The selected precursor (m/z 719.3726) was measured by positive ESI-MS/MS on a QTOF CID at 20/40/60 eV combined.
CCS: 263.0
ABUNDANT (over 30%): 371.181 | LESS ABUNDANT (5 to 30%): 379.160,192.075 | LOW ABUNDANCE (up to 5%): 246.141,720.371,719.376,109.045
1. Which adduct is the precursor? [2M+Na]+
2. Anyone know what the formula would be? C16H24N6O3
3. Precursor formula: C32H48N12NaO6+
4. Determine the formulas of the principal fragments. 371.181 C16H24N6NaO3+, 192.075 C7H11N3NaO2+
5. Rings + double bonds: 8
6. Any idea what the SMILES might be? N(C(=O)N1CC(O)CC1c1nc(C)no1)c1ccn(CCC(C)C)n1
